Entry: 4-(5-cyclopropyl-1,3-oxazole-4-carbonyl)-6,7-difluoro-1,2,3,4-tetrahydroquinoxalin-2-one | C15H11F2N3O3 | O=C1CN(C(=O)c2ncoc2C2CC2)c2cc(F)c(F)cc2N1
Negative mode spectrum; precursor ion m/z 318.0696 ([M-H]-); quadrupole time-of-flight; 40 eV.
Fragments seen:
138.016 9 C7H2F2N-
153.027 100 C7H3F2N2-
165.027 11 C8H3F2N2-
168.014 18 C7H2F2N2O-
169.022 16 C7H3F2N2O-
181.022 54 C8H3F2N2O-
183.038 56 C8H5F2N2O-
251.064 21 C12H9F2N2O2-
